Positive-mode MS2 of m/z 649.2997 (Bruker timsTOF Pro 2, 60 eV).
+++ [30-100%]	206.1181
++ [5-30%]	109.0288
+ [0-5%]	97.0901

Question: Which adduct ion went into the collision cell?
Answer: [2M+H]+
Question: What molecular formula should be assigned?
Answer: C19H20N2O3
Question: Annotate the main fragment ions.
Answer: 206.1181 C12H16NO2+; 109.0288 C6H5O2+
Question: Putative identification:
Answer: 3-{[2-(azepane-1-carbonyl)furan-3-yl]methoxy}benzonitrile
Question: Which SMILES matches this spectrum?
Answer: N#Cc1cccc(OCc2ccoc2C(=O)N2CCCCCC2)c1
